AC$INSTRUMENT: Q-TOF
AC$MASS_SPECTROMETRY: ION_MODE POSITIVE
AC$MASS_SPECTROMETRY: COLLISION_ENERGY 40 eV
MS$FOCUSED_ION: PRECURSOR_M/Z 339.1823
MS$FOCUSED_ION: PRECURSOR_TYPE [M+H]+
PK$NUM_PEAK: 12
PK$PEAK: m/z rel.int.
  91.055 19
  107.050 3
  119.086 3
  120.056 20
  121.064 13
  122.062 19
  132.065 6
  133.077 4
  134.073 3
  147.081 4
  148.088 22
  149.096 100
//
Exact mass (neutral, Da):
338.1743
Give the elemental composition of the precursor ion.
C19H23N4O2+
How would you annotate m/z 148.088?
C8H10N3+
Determine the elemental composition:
C19H22N4O2
Suggested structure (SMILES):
C=CCOc1ccccc1CNC(=O)c1ccnc(N2CCCC2)n1
